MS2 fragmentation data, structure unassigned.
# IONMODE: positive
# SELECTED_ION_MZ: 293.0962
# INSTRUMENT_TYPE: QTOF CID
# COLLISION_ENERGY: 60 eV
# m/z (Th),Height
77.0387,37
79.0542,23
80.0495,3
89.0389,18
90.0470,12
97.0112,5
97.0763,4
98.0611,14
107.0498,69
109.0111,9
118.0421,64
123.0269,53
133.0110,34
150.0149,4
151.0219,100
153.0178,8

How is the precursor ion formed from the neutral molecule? [M+H]+. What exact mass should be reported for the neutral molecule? 292.0882. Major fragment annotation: 151.0219 C8H7OS+, 118.0421 C8H6O+, 107.0498 C7H7O+. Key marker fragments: 77.0387 = phenyl. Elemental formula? C14H16N2O3S. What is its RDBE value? 8. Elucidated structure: CN1CCC(NC(=O)C2CSc3ccccc3O2)C1=O.
